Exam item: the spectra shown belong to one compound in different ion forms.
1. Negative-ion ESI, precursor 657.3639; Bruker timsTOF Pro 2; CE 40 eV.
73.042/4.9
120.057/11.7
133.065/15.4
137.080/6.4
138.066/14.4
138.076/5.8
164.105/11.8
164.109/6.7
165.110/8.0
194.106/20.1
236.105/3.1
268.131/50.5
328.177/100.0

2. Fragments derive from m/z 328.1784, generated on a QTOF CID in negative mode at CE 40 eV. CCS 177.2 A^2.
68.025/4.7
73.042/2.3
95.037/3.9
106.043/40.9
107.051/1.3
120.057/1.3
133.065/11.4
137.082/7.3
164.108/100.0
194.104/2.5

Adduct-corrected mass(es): 329.1856 from 657.3639 as [2M-H]-; 329.1857 from 328.1784 as [M-H]-.
Formula	C17H23N5O2
Fragments	from the [M-H]- precursor, 164.108 C10H14NO-; 137.082 C6H9N4-; 133.065 C9H9O-; 106.043 C5H4N3-; 68.025 C2H2N3-
Smiles	c1(O)ccc(CC(C)N(C)C(=O)NC2CCCn3ncnc32)cc1
Name	1-[1-(4-hydroxyphenyl)propan-2-yl]-1-methyl-3-{5H,6H,7H,8H-[1,2,4]triazolo[1,5-a]pyridin-8-yl}urea
